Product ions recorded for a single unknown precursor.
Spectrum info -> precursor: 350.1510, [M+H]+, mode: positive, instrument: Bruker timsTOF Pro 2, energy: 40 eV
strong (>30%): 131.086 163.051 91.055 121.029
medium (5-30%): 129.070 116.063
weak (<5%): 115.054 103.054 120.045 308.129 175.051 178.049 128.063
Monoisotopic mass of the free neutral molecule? 349.1426
Deduce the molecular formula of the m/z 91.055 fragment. C7H7+
Seeing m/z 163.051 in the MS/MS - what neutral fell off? C12H13NO
Is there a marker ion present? 91.055 = benzyl/tropylium
Elemental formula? C20H19N3O3
Elucidated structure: O=C(COc1ccc(-c2nnco2)cc1)NC(c1ccccc1)C1CC1
Any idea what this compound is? N-[cyclopropyl(phenyl)methyl]-2-[4-(1,3,4-oxadiazol-2-yl)phenoxy]acetamide
